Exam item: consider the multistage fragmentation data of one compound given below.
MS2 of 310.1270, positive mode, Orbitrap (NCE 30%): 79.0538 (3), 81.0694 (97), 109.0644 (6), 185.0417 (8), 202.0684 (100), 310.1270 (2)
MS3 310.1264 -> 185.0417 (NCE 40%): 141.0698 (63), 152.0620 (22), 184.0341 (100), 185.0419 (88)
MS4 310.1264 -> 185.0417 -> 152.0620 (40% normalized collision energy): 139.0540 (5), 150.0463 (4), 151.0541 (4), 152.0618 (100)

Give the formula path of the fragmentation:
C19H20NOS+ -(C7H11NO)-> C12H9S+ -(HS)-> C12H8+
1. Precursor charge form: [M+H-H2O]+
2. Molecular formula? C19H21NO2S
3. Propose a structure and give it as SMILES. O=C(NCC(O)c1ccc(-c2cccs2)cc1)C1CC=CCC1
